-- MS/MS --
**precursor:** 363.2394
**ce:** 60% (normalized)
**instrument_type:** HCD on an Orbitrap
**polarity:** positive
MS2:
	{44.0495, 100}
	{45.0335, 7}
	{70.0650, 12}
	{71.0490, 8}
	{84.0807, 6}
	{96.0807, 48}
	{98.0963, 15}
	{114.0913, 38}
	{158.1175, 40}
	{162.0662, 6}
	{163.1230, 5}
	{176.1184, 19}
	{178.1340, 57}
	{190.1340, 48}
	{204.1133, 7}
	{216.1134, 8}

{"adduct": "[M+H]+", "neutral_mass": "362.2318", "precursor_ion": "C19H31N4O3+", "formula": "C19H30N4O3", "rdbe": "7", "groups": "amide; alcohol; tertiary amine; aniline nitrogen; pyridine; piperidine", "smiles": "O=C(CN1CCC(OCCO)CC1)Nc1ccc(N2CCCCC2)nc1"}
